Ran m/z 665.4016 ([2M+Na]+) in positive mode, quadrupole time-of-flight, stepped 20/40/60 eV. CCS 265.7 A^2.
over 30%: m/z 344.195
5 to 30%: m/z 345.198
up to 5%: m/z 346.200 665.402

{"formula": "C17H27N3O3", "fragments": "344.195 C17H27N3NaO3+"}
